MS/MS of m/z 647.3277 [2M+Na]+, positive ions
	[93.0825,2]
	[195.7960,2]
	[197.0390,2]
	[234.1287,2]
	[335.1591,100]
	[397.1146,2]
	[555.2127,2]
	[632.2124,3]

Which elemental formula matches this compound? C16H20N6O. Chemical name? 3-cyclopropyl-5-[(3R,4R)-4-cyclopropyl-1-(1H-pyrazole-3-carbonyl)pyrrolidin-3-yl]-1H-1,2,4-triazole. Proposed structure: O=C(c1cc[nH]n1)N1CC(c2nc(C3CC3)n[nH]2)C(C2CC2)C1. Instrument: Bruker timsTOF Pro 2. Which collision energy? stepped 20/40/60 eV. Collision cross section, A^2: 223.3.
